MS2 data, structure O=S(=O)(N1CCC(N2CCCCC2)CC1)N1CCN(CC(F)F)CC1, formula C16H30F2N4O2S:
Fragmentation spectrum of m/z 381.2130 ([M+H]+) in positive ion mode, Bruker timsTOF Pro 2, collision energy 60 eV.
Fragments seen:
# Intense (over 30%)
106.0464 [C4H6F2N+] 147.0735 [C6H9F2N2+] 149.0890 [C6H11F2N2+]
# Moderate (5 to 30%)
84.0808 [C5H10N+] 98.0838 [C5H10N2+] 120.0621 [C5H8F2N+] 129.0827 [C6H10FN2+] 213.0508
CCS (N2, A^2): 186.6
